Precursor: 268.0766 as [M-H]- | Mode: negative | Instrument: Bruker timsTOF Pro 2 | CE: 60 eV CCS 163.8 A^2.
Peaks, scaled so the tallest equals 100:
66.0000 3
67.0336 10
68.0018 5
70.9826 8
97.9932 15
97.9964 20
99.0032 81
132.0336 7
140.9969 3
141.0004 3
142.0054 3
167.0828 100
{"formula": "C11H15N3O3S", "smiles": "NC(=O)c1cnc(NC(=O)CCC2CCCO2)s1"}
